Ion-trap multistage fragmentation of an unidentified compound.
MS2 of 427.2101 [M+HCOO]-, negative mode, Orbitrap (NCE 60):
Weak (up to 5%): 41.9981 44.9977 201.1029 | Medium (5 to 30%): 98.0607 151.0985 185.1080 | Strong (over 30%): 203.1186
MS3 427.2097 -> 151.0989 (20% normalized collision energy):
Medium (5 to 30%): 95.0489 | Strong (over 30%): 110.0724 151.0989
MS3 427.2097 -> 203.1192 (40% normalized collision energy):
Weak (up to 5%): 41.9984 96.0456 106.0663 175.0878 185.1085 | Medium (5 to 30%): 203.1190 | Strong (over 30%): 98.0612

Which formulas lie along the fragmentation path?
C21H27N6O4- -(C14H16N2O4)-> C7H11N4-
C21H27N6O4- -(C9H12N4O3)-> C12H15N2O-
Question: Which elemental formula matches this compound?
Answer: C20H26N6O2
Question: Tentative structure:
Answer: C1CC(NC(=O)Nc2cccc(CN3CCCCC3=O)c2)Cn2c(C)nnc21
